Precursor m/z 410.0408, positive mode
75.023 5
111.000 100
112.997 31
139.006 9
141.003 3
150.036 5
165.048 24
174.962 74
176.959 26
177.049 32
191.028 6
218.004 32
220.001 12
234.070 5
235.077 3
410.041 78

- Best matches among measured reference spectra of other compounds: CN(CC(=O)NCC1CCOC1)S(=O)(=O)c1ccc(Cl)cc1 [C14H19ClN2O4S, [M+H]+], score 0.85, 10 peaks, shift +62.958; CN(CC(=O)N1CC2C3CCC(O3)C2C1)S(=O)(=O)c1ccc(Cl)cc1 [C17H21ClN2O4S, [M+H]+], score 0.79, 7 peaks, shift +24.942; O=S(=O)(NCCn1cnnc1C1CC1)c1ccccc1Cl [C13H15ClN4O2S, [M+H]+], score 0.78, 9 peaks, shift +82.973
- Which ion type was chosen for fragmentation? [M+H]+
- Formula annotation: C17H16ClN3O3S2
- Ion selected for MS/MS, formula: C17H17ClN3O3S2+
- Assign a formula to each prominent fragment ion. 218.004 C8H9ClNO2S+, 174.962 C6H4ClO2S+, 111.000 C6H4Cl+
- Substructure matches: amide, sulfonamide, benzene ring, thiazole, aryl chloride
- Which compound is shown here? N-(4-methyl-1,3-benzothiazol-2-yl)-2-(N-methyl-4-chlorobenzenesulfonamido)acetamide
- Assigned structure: Cc1cccc2sc(NC(=O)CN(C)S(=O)(=O)c3ccc(Cl)cc3)nc12
- Which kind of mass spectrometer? Bruker timsTOF Pro 2
- Collision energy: 20/40/60 eV combined
- Collision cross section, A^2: 193.8
